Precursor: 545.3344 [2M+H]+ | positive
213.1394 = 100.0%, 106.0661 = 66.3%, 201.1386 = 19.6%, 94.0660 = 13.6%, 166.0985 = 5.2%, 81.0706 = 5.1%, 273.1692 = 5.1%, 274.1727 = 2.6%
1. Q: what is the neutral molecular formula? C15H20N4O
2. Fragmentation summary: 213.1394 C14H17N2+, 201.1386 C13H17N2+, 106.0661 C7H8N+
3. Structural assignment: N#CC1CCCC(Nc2ccc(CNC(N)=O)cc2)C1
4. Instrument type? Bruker timsTOF Pro 2
5. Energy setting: 60 eV
6. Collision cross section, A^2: 228.0
